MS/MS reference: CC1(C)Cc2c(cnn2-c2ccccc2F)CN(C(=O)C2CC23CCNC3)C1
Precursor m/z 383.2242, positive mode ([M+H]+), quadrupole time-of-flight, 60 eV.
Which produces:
189.083 ; intensité 1.00 <C11H10FN2+>
162.072 ; intensité 0.33
70.065 ; intensité 0.24 <C4H8N+>
174.059 ; intensité 0.21 <C10H7FN2+>
175.067 ; intensité 0.20 <C10H8FN2+>
217.114 ; intensité 0.17 <C13H14FN2+>
96.081 ; intensité 0.17 <C6H10N+>
260.156 ; intensité 0.16 <C15H19FN3+>
172.056 ; intensité 0.12 <C11H7FN+>
148.056 ; intensité 0.11
169.076 ; intensité 0.11 <C11H9N2+>
68.050 ; intensité 0.10 <C4H6N+>
258.140 ; intensité 0.08 <C15H17FN3+>
231.129 ; intensité 0.07 <C14H16FN2+>
115.054 ; intensité 0.07
135.048 ; intensité 0.07
142.065 ; intensité 0.06
188.074 ; intensité 0.06 <C11H9FN2+>
79.054 ; intensité 0.06 <C6H7+>
95.049 ; intensité 0.05 <C6H7O+>
Ion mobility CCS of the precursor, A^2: 187.7
